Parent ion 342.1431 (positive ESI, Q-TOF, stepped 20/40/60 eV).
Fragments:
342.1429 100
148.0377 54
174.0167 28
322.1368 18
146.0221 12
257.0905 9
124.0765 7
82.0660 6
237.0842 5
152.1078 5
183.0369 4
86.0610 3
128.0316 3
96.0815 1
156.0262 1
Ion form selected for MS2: [M+H]+. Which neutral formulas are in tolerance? C11H21F6N3S (-0.6 ppm), C16H18F3N3O2 (+2.1 ppm), C10H20FN5O7 (+3.4 ppm), C14H17F6N3 (+9.3 ppm); 58 CHNOPSFCl formulas within 10 ppm. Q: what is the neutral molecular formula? C16H18F3N3O2. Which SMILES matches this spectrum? O=C(c1ccncc1C(F)(F)F)N1CCC(N2CCCC2=O)CC1.
